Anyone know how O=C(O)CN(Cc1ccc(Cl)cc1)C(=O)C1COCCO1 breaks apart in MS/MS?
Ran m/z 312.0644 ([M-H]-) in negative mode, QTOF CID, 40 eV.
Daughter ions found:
dominant, > 30 %: [125.0164 [C7H6Cl-], 206.0385 [C11H9ClNO-], 180.0224 [C9H7ClNO-], 168.0223 [C8H7ClNO-]]
intermediate, 5–30 %: [111.0006 [C6H4Cl-], 99.0326 [C4H5NO2-], 139.0320 [C8H8Cl-], 198.0331 [C9H9ClNO2-], 204.0218 [C11H7ClNO-], 98.0261 [C4H4NO2-], 179.0259 [C10H8ClO-], 164.0267 [C9H7ClN-], 196.0524 [C10H11ClNO-], 176.0272 [C10H7ClN-], 170.0625 [C11H8NO-]]
Collision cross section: 175.9
